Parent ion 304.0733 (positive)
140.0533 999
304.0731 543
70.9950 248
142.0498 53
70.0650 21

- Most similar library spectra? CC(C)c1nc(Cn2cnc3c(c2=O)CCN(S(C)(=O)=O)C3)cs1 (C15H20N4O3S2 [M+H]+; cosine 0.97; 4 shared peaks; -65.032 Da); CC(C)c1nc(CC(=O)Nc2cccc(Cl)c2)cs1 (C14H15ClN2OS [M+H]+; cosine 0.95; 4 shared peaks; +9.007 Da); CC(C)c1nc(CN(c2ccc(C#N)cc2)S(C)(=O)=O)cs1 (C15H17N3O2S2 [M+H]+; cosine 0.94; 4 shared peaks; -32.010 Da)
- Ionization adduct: [M+H]+
- Possible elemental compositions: C12H12F3N3OS (+2.3 ppm), C14H13ClF3NO (+7.4 ppm), C11H14FN3O4S (-9.5 ppm); 56 CHNOPSFCl formulas within 10 ppm
- Best-fit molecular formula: C12H12F3N3OS
- Formula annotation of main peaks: 140.0533 C7H10NS+
- Determine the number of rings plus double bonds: 7
- Which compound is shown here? 2-{[2-(propan-2-yl)-1,3-thiazol-4-yl]methyl}-6-(trifluoromethyl)-2,3-dihydropyridazin-3-one
- Canonical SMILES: CC(C)c1nc(Cn2nc(C(F)(F)F)ccc2=O)cs1
- MS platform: Bruker timsTOF Pro 2
- Which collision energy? 20/40/60 eV combined
- Collision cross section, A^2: 161.8
